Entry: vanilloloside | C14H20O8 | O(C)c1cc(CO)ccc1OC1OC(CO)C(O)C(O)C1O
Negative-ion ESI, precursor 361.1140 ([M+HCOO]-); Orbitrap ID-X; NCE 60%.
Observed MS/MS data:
Dominant (30-100%): 44.9978 [CHO2-]
Intermediate (5-30%): 153.0553 [C8H9O3-]
